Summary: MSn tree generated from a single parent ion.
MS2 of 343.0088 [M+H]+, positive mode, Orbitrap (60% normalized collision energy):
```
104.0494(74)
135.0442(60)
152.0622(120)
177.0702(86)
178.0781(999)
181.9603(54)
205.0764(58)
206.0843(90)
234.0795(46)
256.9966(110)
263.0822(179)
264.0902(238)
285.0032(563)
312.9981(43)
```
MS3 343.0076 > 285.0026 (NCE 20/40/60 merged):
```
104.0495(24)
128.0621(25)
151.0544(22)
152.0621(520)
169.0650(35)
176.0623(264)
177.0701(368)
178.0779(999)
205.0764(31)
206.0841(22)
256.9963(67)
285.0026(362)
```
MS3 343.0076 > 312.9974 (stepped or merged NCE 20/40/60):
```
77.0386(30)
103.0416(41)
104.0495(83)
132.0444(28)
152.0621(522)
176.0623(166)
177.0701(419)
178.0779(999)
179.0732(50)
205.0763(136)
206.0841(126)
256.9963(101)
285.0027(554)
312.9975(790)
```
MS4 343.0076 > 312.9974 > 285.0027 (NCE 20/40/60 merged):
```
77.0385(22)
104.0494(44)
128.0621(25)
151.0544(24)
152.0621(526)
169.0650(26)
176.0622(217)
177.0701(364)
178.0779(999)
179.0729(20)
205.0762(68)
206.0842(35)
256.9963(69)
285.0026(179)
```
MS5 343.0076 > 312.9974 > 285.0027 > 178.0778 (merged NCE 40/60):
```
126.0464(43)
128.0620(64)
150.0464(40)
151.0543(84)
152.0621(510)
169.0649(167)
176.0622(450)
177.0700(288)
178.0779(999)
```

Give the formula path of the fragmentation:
C16H12BrN2O2+ -(C2H2O2)-> C14H10BrN2+
C16H12BrN2O2+ -(CH2O)-> C15H10BrN2O+ -(CO)-> C14H10BrN2+
{"formula": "C16H11BrN2O2", "class": "Azoles / Pyrazoles", "smiles": "Brc1cccc(-c2cc(-c3ccc4c(c3)OCO4)[nH]n2)c1"}
